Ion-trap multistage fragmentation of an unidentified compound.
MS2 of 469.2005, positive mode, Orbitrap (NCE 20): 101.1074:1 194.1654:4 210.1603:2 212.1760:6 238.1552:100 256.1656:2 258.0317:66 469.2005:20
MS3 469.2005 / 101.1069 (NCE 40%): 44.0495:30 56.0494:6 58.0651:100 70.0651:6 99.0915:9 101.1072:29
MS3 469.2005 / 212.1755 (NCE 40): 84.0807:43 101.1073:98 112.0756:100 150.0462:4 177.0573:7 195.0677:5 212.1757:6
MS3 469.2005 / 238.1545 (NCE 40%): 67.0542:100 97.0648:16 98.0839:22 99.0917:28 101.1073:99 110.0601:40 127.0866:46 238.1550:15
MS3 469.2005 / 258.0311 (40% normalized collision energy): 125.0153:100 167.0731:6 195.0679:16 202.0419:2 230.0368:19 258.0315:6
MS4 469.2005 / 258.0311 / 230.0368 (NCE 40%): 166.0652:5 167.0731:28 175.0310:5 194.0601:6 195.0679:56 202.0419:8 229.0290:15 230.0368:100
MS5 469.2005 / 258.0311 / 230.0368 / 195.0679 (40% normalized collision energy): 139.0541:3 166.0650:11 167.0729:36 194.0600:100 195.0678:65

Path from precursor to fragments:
C25H30ClN4O3+, minus C20H17ClN2O3 gives C5H13N2+
C25H30ClN4O3+, minus C14H8ClNO2 gives C11H22N3O+
C25H30ClN4O3+, minus C13H10ClNO gives C12H20N3O2+
C25H30ClN4O3+, minus C11H21N3O gives C14H9ClNO2+, minus CO gives C13H9ClNO+, minus Cl gives C13H9NO+
Adduct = [M+H]+
Formula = C25H29ClN4O3
Smiles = CN1CCN(C(=O)C2CCN(C(=O)c3cc4occc4n3Cc3ccc(Cl)cc3)CC2)CC1
Name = 1-(1-{4-[(4-CHLOROPHENYL)METHYL]-4H-FURO[3,2-B]PYRROLE-5-CARBONYL}PIPERIDINE-4-CARBONYL)-4-METHYLPIPERAZINE
